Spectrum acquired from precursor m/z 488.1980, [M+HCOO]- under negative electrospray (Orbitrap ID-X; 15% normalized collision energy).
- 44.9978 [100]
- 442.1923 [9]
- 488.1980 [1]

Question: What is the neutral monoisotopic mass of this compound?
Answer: 443.1991
Question: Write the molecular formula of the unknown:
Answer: C22H29N5O3S
Question: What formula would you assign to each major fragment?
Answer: 442.1923 C22H28N5O3S-
Question: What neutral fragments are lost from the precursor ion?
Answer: CH2O2 (formic acid from the adduct) to 442.1923
Question: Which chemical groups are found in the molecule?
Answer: amide, methoxy, aniline nitrogen, thioether, benzene ring, piperazine, pyrimidine
Question: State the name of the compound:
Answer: 2-({6-[4-(3-METHOXYPHENYL)PIPERAZIN-1-YL]PYRIMIDIN-4-YL}SULFANYL)-N-[(OXOLAN-2-YL)METHYL]ACETAMIDE
Question: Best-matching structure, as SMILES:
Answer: COc1cccc(N2CCN(c3cc(SCC(=O)NCC4CCCO4)ncn3)CC2)c1
